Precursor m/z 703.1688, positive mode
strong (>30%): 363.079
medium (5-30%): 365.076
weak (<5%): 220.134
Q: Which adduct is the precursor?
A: [2M+Na]+
Q: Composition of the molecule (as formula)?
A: C15H17FN2O4S
Q: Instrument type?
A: Bruker timsTOF Pro 2
Q: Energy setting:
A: 40 eV
Q: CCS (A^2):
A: 247.3
